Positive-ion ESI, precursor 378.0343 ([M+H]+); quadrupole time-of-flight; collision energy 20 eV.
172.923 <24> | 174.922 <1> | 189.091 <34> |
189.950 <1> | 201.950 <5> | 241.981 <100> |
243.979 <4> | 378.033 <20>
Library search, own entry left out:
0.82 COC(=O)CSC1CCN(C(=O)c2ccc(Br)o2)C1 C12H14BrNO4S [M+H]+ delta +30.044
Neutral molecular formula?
C17H16BrNO4
Which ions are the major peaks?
241.981 C9H9BrNO2+, 189.091 C12H13O2+, 172.923 C5H2BrO2+
Q: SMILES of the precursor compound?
O=C(c1occc1Br)N1CCCC1c1cccc2c1OCCO2
